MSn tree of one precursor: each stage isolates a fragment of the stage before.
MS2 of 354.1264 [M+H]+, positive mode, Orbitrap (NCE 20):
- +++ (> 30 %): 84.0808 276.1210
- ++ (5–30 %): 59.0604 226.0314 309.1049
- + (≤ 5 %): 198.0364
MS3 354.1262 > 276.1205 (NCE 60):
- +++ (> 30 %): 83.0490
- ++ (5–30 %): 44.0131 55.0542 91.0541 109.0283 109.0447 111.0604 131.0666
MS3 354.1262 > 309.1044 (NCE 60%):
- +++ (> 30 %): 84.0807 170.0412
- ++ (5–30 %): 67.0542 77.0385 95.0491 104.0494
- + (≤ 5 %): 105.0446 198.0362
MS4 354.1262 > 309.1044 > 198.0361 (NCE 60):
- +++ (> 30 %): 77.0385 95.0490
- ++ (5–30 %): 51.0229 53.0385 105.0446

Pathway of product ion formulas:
C16H18F2N3O4+ -(CH3NO)-> C15H15F2N2O3+ -(C6H9NO)-> C9H6F2NO2+
formula: C16H17F2N3O4
smiles: NC(=O)C1(NC(=O)CN2C(=O)C(F)(F)Oc3ccccc32)CCCC1
